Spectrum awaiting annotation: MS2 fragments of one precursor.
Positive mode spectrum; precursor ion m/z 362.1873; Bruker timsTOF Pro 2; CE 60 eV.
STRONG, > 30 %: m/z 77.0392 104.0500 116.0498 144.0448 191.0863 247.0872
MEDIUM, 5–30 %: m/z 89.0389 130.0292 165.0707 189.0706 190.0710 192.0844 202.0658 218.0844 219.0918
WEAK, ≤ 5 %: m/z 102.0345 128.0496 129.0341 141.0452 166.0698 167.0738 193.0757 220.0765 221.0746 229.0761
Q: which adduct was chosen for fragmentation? [M+H]+. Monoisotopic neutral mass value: 361.1790. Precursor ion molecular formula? C22H24N3O2+. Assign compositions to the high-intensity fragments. 247.0872 C16H11N2O+, 219.0918 C15H11N2+, 218.0844 C15H10N2+, 104.0500 C7H6N+, 77.0392 C6H5+. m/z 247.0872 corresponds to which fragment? C16H11N2O+. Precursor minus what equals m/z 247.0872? C6H13NO. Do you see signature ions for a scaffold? 77.0392 = phenyl. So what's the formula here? C22H23N3O2. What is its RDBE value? 13. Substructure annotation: amide; methoxy; benzene ring; piperidine; pyrazole. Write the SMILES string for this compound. COC1CCN(C(=O)c2cn(-c3ccccc3)nc2-c2ccccc2)CC1.
